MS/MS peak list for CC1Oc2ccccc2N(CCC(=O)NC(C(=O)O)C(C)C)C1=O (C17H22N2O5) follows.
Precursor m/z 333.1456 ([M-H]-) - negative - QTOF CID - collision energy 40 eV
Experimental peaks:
108.0449:12 116.0722:4 118.0303:11 120.0465:3 124.0769:4 126.0925:15 134.0246:8 134.0612:20 144.0452:19 162.0560:100 170.0821:9
